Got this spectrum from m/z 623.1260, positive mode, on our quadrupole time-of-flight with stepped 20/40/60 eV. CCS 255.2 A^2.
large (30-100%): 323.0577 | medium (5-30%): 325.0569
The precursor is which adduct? [2M+Na]+. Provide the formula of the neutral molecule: C14H12N4O2S.
